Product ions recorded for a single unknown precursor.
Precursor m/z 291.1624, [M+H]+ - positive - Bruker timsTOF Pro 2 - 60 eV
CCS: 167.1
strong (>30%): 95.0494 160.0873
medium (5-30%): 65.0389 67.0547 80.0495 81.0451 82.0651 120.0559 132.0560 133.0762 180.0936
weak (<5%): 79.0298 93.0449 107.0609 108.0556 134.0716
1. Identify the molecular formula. C15H19FN4O
2. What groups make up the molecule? amide; pyrrolidine
3. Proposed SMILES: O=C(NCC1CC(F)CN1c1cccnn1)C1=CCCC1
